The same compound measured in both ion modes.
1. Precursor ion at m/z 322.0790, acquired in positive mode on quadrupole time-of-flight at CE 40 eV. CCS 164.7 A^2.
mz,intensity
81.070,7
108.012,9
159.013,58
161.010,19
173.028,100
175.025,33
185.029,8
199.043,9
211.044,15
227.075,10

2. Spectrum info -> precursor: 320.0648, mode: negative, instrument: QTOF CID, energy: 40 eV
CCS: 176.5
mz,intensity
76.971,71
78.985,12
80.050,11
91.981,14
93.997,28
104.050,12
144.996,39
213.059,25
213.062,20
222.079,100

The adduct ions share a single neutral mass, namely 321.0717 from 322.0790 as [M+H]+; 321.0721 from 320.0648 as [M-H]-.
Formula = C12H17ClFN3O2S
Fragments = from the [M-H]- precursor, 222.079 C11H13ClN3-, 213.059 C10H11ClFN2-, 144.996 C5H3ClFN2-, 93.997 CH4NO2S-, 76.971 CHO2S-
Smiles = CS(=O)(=O)NCC1CCCN(c2ncc(Cl)cc2F)C1
